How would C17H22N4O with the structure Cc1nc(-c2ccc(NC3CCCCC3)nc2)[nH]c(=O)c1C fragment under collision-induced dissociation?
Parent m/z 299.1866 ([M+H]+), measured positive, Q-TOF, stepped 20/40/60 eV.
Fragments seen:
98.061 (3), 103.029 (4, C6H3N2+), 120.056 (12), 190.098 (5), 200.082 (13, C11H10N3O+), 217.109 (92, C11H13N4O+), 299.187 (100, C17H23N4O+)
CCS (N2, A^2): 179.0
